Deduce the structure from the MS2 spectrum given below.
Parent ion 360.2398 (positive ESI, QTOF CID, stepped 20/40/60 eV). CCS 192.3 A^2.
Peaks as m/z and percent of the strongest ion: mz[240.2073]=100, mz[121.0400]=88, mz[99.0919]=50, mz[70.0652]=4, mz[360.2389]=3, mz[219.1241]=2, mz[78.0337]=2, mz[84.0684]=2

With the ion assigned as [M+H]+, the free molecule has mass 360.2398 - 1.0073 = 359.2325.
A 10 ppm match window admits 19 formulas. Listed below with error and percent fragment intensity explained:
C19H29N5O2 +1.1 ppm, 100%
C16H30FN5O3 -2.1 ppm, 64%
C14H30ClN9 +3.5 ppm, 100%
C17H34N3O3P -3.5 ppm, 65%
C14H27F2N9 -9.0 ppm, 99%
The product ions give C19H29N5O2 and C14H30ClN9 the same support; formula: C19H29N5O2 (+1.1 ppm, RDBE 8).
With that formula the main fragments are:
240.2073 C13H26N3O+, loss of C6H4N2O
121.0400 C6H5N2O+, loss of C13H25N3O
99.0919 C5H11N2+, loss of C14H19N3O2
70.0652 C4H8N+, loss of C15H22N4O2
The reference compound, c1cncc(NC(=O)N2CCN(CC(=O)NC3CCCC(C)C3)CC2)c1, has the formula C19H29N5O2.
